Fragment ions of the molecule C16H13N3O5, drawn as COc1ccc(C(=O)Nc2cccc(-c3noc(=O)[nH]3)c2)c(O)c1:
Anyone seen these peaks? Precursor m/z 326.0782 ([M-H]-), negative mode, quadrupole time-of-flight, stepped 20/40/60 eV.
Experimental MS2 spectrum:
**intense, over 30%** 132.0574 [C7H6N3-]	176.0469 [C8H6N3O2-]	326.0787 [C16H12N3O5-]
**moderate, 5 to 30%** 90.0356 [C6H4N-]	282.0889 [C15H12N3O3-]
**faint, up to 5%** 131.0490	133.0168 [C7H3NO2-]	133.0408 [C7H5N2O-]	135.0099 [C7H3O3-]	148.0415 [C8H6NO2-]	264.0777 [C15H10N3O2-]	283.0721
